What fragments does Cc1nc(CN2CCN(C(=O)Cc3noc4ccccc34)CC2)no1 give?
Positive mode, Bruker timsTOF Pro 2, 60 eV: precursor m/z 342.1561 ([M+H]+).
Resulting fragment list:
<mz_array>68.050 70.065 77.039 82.065 83.061 83.073 84.068 97.076 98.084 99.092 102.034 104.050 105.034 131.049 132.045 133.028 158.061 159.056 160.040 229.097</mz_array>
<intensity_array>9 27 51 6 11 3 11 9 18 21 19 37 11 5 100 4 4 16 27 4</intensity_array>
<label>"C4H6N+" "C4H8N+" "C6H5+" "C5H8N+" "C4H7N2+" "C5H9N+" "C4H8N2+" "C5H9N2+" "C5H10N2+" "C5H11N2+" "C7H4N+" "C7H6N+" "" "" "C8H6NO+" "" "" "C9H7N2O+" "C9H6NO2+" "C13H13N2O2+"</label>
CCS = 177.3
